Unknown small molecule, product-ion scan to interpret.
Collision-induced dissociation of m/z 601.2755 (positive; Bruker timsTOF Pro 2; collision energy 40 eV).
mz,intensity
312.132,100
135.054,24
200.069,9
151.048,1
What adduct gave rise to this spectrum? [2M+Na]+. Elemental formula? C15H19N3O3. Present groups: amide, benzene ring. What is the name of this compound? 2-methyl-N-{4-[4-(propan-2-yloxy)phenyl]-1,2,5-oxadiazol-3-yl}propanamide. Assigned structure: CC(C)Oc1ccc(-c2nonc2NC(=O)C(C)C)cc1.
